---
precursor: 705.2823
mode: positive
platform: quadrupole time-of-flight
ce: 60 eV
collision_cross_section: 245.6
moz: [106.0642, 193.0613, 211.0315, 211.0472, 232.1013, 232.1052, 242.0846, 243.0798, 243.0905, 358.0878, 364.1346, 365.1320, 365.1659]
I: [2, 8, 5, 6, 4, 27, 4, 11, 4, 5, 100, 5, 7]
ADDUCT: [2M+Na]+
FORMULA: C15H18F3N5O
SMILES: N1(Cc2nnc(C3CC3)o2)CCCC(c2cc(C(F)(F)F)[nH]n2)C1
